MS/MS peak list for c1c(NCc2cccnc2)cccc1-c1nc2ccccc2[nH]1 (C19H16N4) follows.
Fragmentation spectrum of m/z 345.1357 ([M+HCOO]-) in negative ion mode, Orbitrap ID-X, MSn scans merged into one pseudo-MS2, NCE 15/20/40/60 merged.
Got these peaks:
S above 30% of base peak: m/z 299.1300 [C19H15N4-], 207.0799 [C13H9N3-], 180.0693
W below 5%: m/z 206.0723 [C13H8N3-]
